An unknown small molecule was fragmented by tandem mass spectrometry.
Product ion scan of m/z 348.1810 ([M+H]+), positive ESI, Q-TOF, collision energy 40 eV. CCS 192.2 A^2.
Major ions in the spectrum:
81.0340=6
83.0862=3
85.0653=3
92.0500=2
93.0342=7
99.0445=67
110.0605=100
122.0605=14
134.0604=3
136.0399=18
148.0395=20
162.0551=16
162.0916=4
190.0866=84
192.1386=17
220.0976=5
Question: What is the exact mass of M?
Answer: 347.1733
Question: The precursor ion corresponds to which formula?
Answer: C19H26NO5+
Question: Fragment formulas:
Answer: 190.0866 C11H12NO2+, 110.0605 C6H8NO+, 99.0445 C5H7O2+
Question: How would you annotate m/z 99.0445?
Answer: C5H7O2+
Question: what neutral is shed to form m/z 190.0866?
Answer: C8H14O3
Question: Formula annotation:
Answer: C19H25NO5
Question: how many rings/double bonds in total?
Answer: 8
Question: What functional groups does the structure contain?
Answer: carboxylic acid, amide, benzene ring
Question: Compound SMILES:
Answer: O=C(O)C1(C(=O)Nc2cccc(OC3CCCCC3)c2)CCOCC1
Question: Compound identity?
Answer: 4-{[3-(cyclohexyloxy)phenyl]carbamoyl}oxane-4-carboxylic acid
